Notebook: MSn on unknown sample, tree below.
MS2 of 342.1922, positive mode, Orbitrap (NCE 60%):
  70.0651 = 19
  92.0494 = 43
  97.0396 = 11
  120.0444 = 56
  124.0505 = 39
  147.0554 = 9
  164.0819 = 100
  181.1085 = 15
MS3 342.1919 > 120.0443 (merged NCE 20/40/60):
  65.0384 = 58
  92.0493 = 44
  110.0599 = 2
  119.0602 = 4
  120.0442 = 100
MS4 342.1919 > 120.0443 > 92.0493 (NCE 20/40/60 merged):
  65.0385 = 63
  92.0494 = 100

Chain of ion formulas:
C18H24N5O2+ -(C11H18N4O)-> C7H6NO+ -(CO)-> C6H6N+
{"adduct": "[M+H]+", "formula": "C18H23N5O2", "smiles": "CCCOc1nccnc1N1CCC(NC(=O)Cc2cccnc2)C1", "name": "N-[1-(3-PROPOXYPYRAZIN-2-YL)PYRROLIDIN-3-YL]-2-(PYRIDIN-3-YL)ACETAMIDE"}
